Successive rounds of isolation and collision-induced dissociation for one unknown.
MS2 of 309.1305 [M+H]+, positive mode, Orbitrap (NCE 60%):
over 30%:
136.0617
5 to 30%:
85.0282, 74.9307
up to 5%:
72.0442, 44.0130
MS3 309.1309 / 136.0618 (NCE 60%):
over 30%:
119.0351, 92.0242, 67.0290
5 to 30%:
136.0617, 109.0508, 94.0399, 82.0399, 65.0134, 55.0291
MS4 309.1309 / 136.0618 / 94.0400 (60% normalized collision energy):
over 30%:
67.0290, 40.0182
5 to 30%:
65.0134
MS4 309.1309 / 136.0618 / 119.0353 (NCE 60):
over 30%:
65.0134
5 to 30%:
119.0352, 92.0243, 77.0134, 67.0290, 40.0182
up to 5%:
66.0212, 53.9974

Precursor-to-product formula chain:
C12H17N6O4+, minus C7H11NO4 gives C5H6N5+, minus CH2N2 gives C4H4N3+
C12H17N6O4+, minus C7H11NO4 gives C5H6N5+, minus H3N gives C5H3N4+
1. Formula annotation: C12H16N6O4
2. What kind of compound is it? Nucleosides, nucleotides, and analogues > Purine nucleosides
3. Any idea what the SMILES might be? CCNC(=O)C1OC(n2cnc3c(N)ncnc32)C(O)C1O
4. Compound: N-ETHYL-5'-CARBOXAMIDO ADENOSINE
